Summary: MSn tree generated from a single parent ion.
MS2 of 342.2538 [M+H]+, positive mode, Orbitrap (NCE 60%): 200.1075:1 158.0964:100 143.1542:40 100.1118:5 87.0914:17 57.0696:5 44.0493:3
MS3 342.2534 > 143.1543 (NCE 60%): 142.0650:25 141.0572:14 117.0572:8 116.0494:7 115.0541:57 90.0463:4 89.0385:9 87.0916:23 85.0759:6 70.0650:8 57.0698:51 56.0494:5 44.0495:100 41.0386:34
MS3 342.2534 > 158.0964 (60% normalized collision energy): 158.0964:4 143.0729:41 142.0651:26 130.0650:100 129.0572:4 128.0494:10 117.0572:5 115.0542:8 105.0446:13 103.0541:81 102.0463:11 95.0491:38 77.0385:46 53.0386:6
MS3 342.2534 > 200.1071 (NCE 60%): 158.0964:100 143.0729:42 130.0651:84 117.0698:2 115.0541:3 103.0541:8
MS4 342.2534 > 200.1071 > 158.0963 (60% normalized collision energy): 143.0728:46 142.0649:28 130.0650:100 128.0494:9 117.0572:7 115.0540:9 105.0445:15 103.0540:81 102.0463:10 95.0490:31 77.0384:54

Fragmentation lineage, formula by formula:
C21H32N3O+ -(C13H13NO)-> C8H19N2+
C21H32N3O+ -(C10H20N2O)-> C11H12N+
C21H32N3O+ -(C8H18N2)-> C13H14NO+ -(C2H2O)-> C11H12N+
FORMULA	C21H31N3O
SMILES	CCn1ccc2ccc(CCC(=O)N3CCN(CC(C)C)CC3)cc21
NAME	3-(1-ETHYL-1H-INDOL-6-YL)-1-[4-(2-METHYLPROPYL)PIPERAZIN-1-YL]PROPAN-1-ONE
